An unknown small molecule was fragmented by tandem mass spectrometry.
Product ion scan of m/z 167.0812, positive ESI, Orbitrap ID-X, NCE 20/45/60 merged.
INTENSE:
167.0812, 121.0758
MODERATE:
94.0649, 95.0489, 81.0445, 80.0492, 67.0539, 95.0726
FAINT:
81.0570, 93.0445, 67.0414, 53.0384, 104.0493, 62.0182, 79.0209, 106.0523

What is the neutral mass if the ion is [M+H]+? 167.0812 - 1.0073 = 166.0739 Da.
Note: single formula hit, C8H10N2O2, err -1.8 ppm, RDBE 5 (window 5 ppm).
Identify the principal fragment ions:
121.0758 C7H9N2+, loss of formic acid (or H2O + CO) (CH2O2)
104.0493 C7H6N+, loss of CH5NO2
94.0649 C6H8N+, loss of C2H3NO2
93.0445 C5H5N2+, loss of C3H6O2
81.0445 C4H5N2+, loss of C4H6O2
80.0492 C5H6N+, loss of C3H5NO2
67.0539 C5H7+, loss of C3H4N2O2
53.0384 C4H5+, loss of C4H6N2O2
So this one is 4,5,6,7-tetrahydro-1H-indazole-4-carboxylic acid, C8H10N2O2, with SMILES O=C(O)C1CCCc2[nH]ncc21.
